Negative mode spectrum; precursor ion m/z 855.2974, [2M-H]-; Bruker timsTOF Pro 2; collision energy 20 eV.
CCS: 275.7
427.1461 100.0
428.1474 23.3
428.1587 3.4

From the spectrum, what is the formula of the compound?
C21H24N4O4S
RDBE:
12
